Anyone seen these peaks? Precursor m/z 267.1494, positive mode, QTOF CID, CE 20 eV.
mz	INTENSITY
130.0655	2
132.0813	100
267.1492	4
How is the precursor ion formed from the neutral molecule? [M+H]+. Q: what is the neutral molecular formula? C17H18N2O. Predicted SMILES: Cc1ccc(NC(=O)CN2CCc3ccccc32)cc1. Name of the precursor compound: 2-(2,3-dihydro-1H-indol-1-yl)-N-(4-methylphenyl)acetamide.
